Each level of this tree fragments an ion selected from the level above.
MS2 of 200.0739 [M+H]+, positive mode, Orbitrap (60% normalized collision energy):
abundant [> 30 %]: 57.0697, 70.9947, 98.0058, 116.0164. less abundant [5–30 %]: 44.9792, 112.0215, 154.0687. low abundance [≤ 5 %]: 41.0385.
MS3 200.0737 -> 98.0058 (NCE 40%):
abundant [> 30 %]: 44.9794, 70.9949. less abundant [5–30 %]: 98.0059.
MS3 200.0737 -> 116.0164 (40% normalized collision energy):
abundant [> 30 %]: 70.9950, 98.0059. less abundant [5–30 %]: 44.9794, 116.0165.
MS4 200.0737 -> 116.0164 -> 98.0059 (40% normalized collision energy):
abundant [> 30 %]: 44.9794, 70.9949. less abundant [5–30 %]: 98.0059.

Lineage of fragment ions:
C9H14NO2S+ -(C5H10O2)-> C4H4NS+
C9H14NO2S+ -(C5H8O)-> C4H6NOS+ -(H2O)-> C4H4NS+
Formula	C9H13NO2S
Smiles	OC(=O)Cc1csc(C(C)(C)C)n1
Name	2-(2-tert-butyl-1,3-thiazol-4-yl)acetic acid
